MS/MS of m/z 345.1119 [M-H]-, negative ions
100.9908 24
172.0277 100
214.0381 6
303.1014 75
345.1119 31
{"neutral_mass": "346.1197", "formula": "C17H19ClN4O2", "fragments": "303.1014 C15H16ClN4O-, 172.0277 C6H7ClN3O-, 100.9908 C3H2ClN2-", "neutral_losses": "C2H2O (ketene) to 303.1014", "rdbe": "10", "smiles": "CC(=O)N1CCC(NC(=O)CCn2cc(Cl)cn2)c2ccccc21", "instrument": "Orbitrap ID-X", "collision_energy": "20% (normalized)"}
